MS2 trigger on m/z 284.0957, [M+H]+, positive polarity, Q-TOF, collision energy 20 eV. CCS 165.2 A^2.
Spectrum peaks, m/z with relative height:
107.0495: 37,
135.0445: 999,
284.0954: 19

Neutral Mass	283.0878
Formula	C13H17NO4S
Precursor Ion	C13H18NO4S+
Fragments	135.0445 C8H7O2+; 107.0495 C7H7O+
Diagnostic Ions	135.0445 = methylenedioxybenzyl or methoxybenzoyl
Rdbe	6
Smiles	COc1cccc(C(=O)NC2CCS(=O)(=O)C2C)c1
